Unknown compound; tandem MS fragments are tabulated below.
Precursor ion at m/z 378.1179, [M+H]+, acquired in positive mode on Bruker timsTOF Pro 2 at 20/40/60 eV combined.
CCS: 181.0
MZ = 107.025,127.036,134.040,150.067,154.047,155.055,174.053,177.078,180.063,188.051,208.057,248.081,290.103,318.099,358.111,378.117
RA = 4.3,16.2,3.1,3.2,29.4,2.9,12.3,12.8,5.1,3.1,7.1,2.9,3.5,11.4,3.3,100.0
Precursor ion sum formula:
C17H15F3N5O2+
Peak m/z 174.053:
C8H7F3N+
Molecular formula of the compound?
C17H14F3N5O2
DBE:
12
Give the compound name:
3-({3-methyl-[1,2]oxazolo[5,4-d]pyrimidin-4-yl}amino)-1-[2-(trifluoromethyl)phenyl]pyrrolidin-2-one
Assigned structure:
Cc1noc2ncnc(NC3CCN(c4ccccc4C(F)(F)F)C3=O)c12
